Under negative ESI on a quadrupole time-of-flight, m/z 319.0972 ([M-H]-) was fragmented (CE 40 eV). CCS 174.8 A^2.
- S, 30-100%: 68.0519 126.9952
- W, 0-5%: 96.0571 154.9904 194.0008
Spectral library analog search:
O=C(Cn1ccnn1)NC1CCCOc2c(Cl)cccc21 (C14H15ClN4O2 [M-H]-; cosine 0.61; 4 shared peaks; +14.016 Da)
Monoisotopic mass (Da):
320.1040
State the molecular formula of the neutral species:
C15H17ClN4O2
Connectivity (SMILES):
c12cccc(Cl)c1OCCCC2NC(=O)c1cnnn1CC
